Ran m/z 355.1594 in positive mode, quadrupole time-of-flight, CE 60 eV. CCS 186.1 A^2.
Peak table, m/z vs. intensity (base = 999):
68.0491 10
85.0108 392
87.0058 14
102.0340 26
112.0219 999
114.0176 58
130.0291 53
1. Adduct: [M+H]+
2. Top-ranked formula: C19H22N4OS
3. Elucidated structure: O=C(c1ccc(C#N)cc1)N1CCC(CN(C)Cc2scnc2C)C1
